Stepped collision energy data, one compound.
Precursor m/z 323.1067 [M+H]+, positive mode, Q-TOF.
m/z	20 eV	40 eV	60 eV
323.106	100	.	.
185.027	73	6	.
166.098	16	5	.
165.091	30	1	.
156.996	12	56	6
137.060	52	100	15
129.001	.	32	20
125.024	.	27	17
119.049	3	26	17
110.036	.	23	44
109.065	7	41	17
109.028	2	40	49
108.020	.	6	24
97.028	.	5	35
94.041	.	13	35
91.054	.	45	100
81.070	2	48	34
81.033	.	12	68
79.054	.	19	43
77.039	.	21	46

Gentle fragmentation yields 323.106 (C15H19N2O4S+) as the main ion, while stronger fragmentation makes 91.054 (C7H7+) the main ion.
Which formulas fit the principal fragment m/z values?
185.027 C8H9O3S+; 166.098 C10H14O2+; 165.091 C10H13O2+; 137.060 C8H9O2+; 119.049 C8H7O+; 109.065 C7H9O+; 91.054 C7H7+; 77.039 C6H5+
Elemental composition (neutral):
C15H18N2O4S
What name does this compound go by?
2,5-diethoxy-N-(pyridin-2-yl)benzene-1-sulfonamide
Inferred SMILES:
c1(S(=O)(=O)Nc2ccccn2)cc(OCC)ccc1OCC
